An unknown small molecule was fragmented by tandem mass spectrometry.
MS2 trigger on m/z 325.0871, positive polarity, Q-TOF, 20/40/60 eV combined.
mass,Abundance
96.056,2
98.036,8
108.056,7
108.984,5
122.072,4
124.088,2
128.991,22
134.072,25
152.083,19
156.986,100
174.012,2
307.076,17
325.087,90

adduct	[M+H]+
fragments	307.076 C14H13ClFN4O+, 156.986 C7H3ClFO+, 128.991 C6H3ClF+, 122.072 C6H8N3+, 108.984 C6H2Cl+
neutral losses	H2O (water) to 307.076
formula	C14H14ClFN4O2
rdbe	9
smiles	O=C(NCC1CCC(c2ncn[nH]2)O1)c1ccc(Cl)cc1F
